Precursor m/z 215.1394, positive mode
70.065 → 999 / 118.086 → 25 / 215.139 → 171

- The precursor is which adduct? [M+H]+
- Neutral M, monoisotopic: 214.1317
- Candidate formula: C10H18N2O3
- Assign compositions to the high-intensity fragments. 70.065 C4H8N+
- Are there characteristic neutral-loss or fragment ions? 70.065 = pyrrolinium (proline/pyrrolidine immonium)
- Propose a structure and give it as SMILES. O(C)C(=O)C(CC)NC(=O)C1CCCN1
- Which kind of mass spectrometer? Orbitrap ID-X, MSn scans merged into one pseudo-MS2
- Which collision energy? stepped or merged NCE 20/30/40/60
